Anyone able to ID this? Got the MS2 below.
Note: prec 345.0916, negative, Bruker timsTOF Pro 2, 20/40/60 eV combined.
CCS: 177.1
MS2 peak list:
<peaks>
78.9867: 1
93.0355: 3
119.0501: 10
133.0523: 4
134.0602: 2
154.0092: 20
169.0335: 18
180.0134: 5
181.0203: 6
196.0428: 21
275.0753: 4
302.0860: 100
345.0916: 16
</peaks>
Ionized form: [M-H]-
Which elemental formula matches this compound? C17H18N2O4S
Structure, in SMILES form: C1(NC(=O)NCc2ccc(S(C)(=O)=O)cc2)COc2ccccc21
